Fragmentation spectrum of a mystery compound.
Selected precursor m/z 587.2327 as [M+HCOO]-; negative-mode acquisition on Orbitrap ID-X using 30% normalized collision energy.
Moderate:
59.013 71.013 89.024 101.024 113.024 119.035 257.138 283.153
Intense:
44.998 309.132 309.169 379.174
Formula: C26H38O12
Groups: lactone, alcohol, glycoside
Smiles: CC=C1C(OC2OC(CO)C(O)C(O)C2O)OC=C2C(=O)OC3CC(C(C)CO)C(COC(=O)CC21)C3C
Name: Jasminin
